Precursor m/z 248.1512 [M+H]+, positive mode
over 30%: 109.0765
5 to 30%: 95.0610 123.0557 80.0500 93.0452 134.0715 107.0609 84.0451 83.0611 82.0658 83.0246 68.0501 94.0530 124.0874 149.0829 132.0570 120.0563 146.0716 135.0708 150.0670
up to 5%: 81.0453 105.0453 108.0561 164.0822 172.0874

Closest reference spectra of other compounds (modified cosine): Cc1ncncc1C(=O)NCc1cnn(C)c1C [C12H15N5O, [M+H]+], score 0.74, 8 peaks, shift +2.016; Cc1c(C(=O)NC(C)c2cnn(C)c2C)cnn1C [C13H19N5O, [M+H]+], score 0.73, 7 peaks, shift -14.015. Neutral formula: C12H17N5O. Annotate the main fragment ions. 123.0557 C6H7N2O+; 109.0765 C6H9N2+; 95.0610 C5H7N2+. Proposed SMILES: COc1cc(C)nc(Nc2c(C)nn(C)c2C)n1. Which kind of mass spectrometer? Bruker timsTOF Pro 2. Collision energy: 60 eV. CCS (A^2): 157.2.
